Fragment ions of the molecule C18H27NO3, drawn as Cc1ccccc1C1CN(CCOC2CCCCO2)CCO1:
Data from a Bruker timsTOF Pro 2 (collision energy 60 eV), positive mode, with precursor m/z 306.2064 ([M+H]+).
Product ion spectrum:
strong [over 30%]	67.0542 84.0806 85.0649 117.0698 146.0969
medium [5 to 30%]	91.0540 95.0858 105.0701 115.0549 124.0769 130.0656 131.0730
Collision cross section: 172.0
